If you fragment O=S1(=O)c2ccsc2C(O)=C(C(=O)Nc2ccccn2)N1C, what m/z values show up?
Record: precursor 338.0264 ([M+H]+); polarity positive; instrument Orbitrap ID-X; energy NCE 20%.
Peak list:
LARGE [over 30%]: 95.0600 [C5H7N2+]; 121.0392 [C6H5N2O+] | MEDIUM [5 to 30%]: 162.0657 [C8H8N3O+]; 164.0815 [C8H10N3O+]; 199.9828 [C7H6NO2S2+]; 338.0262 [C13H12N3O4S2+] | SMALL [up to 5%]: 154.0315 [C7H8NOS+]; 197.9743
